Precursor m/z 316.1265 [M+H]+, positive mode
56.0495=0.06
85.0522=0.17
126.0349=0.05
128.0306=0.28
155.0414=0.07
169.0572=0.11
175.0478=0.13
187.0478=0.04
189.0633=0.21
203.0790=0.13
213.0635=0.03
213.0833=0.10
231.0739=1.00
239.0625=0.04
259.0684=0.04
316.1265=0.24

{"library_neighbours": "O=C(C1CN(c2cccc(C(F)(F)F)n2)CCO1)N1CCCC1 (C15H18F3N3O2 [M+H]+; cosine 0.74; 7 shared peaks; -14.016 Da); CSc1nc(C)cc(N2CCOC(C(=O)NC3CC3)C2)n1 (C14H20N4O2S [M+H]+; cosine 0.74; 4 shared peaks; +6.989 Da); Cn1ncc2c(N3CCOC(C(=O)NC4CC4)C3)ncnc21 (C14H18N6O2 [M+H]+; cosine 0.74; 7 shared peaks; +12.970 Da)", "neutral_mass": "315.1195", "formula": "C14H16F3N3O2", "groups": "amide, pyridine, morpholine, trifluoromethyl", "smiles": "n1cccc(C(F)(F)F)c1N1CCOC(C(=O)NC2CC2)C1", "instrument": "Orbitrap ID-X, MSn scans merged into one pseudo-MS2", "collision_energy": "stepped or merged NCE 20/30/40/60"}
